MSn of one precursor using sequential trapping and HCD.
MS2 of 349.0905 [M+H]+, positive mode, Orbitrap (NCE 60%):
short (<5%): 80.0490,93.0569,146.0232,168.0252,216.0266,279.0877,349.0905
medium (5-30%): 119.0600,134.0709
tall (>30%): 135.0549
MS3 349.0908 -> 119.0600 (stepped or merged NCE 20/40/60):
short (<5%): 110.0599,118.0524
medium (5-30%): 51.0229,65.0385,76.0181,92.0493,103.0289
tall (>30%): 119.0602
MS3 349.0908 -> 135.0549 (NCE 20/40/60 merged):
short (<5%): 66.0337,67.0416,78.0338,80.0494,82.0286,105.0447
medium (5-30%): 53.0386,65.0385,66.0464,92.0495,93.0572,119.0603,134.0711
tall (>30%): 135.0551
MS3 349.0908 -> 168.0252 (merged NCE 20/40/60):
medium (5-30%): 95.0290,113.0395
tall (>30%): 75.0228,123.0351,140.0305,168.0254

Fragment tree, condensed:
C16H12F3N4O2+ -(C9H5F3N2O2)-> C7H7N2+
C16H12F3N4O2+ -(C8H8FN3O)-> C8H4F2NO+
Question: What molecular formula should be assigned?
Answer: C16H11F3N4O2
Question: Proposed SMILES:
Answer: Cc1ccc(-c2noc(-c3ccccc3NC(=O)C(F)(F)F)n2)cn1
